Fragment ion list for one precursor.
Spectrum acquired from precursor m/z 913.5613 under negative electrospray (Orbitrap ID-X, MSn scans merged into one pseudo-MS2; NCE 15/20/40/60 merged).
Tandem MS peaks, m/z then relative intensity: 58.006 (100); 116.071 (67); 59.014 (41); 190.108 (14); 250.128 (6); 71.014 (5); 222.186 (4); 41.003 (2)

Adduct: [M+HCOO]-
Neutral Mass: 868.5660
Precursor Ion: C47H81N2O15-
Fragments: 190.108 C8H16NO4-, 116.071 C5H10NO2-, 59.014 C2H3O2-
Diagnostic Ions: 59.014 = acetate or sugar cross-ring ion
Formula: C46H80N2O13
Rdbe: 8
Class: Organooxygen compounds / Carbohydrates and carbohydrate conjugates
Groups: lactone, ketone, alcohol, methoxy, tertiary amine, piperidine
Smiles: CCC1OC(=O)CC(O)C(C)C(OC2OC(C)C(O)C(N(C)C)C2O)C(CCN2CC(C)CC(C)C2)CC(C)C(=O)C=CC(C)=CC1COC1OC(C)C(O)C(OC)C1OC
Name: Tilmicosin
